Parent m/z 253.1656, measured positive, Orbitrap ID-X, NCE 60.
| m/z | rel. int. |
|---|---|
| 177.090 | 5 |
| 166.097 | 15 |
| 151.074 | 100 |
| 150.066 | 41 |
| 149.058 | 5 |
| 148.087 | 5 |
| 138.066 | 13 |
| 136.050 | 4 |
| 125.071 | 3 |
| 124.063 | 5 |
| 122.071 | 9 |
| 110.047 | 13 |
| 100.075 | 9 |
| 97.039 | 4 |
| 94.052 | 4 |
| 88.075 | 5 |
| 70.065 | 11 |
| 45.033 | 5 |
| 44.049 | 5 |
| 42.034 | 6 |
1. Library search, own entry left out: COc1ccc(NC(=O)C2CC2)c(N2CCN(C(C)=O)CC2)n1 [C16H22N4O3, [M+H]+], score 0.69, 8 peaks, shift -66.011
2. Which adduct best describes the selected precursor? [M+H]+
3. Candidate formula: C12H20N4O2
4. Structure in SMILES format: COc1c(C)ncnc1N1CCN(CCO)CC1
